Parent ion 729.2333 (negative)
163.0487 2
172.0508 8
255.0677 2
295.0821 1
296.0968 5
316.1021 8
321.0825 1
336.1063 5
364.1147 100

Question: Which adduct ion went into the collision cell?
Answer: [2M-H]-
Question: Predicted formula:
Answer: C15H14F3N7O
Question: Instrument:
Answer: Bruker timsTOF Pro 2
Question: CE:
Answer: stepped 20/40/60 eV
Question: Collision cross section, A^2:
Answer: 253.6
